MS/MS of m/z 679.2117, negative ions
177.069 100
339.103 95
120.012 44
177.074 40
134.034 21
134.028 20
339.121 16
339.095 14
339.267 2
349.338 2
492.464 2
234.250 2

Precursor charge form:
[2M-H]-
Mass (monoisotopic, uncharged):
340.1093
Molecular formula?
C15H20N2O5S
Assigned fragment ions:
177.069 C6H13N2O2S-; 134.028 C4H8NO2S-; 120.012 C3H6NO2S-
Identify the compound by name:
4-{2-[(3S)-4-methanesulfonyl-3-methylpiperazin-1-yl]-2-oxoethyl}benzoic acid
Structure, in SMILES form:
CC1CN(C(=O)Cc2ccc(C(=O)O)cc2)CCN1S(C)(=O)=O
Which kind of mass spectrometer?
Bruker timsTOF Pro 2
Collision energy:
60 eV
Collision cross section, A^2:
246.7
